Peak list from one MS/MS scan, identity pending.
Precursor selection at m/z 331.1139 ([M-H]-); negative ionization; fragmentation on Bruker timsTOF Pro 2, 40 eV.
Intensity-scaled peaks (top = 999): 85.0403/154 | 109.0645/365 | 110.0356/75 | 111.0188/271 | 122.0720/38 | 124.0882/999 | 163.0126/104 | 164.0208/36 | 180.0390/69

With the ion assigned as [M-H]-, the free molecule has mass 331.1139 + 1.0073 = 332.1212.
formula_candidates=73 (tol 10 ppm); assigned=C12H15F3N6O2; error=+1.0 ppm; rdbe=7
Identify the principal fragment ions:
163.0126 C5H2F3N2O-, loss of C7H12N4O
124.0882 C6H10N3-, loss of C6H4F3N3O2
111.0188 C2H2F3N2-, loss of C10H12N4O2
110.0356 C4H4N3O-, loss of C8H10F3N3O
85.0403 C3H5N2O-, loss of C9H9F3N4O
Parts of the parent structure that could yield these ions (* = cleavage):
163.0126 *C(C)c1nc(C(F)(F)F)no1
124.0882 *Nc1cc(CC)nn1C
110.0356 *NC(C)c1nc(*)no1
85.0403 *NC(=O)NC(*)C
Output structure CCc1cc(NC(=O)NC(C)c2nc(C(F)(F)F)no2)n(C)n1, formula C12H15F3N6O2.
